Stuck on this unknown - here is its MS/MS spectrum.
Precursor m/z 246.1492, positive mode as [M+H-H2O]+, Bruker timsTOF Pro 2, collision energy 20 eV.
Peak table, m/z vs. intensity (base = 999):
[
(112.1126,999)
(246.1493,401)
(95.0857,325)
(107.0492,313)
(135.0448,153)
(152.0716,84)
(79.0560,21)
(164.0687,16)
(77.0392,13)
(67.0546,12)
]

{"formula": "C15H21NO3", "smiles": "c1ccc(CC(=O)NCC2(O)CCCCC2)c(O)c1", "name": "N-[(1-hydroxycyclohexyl)methyl]-2-(2-hydroxyphenyl)acetamide"}
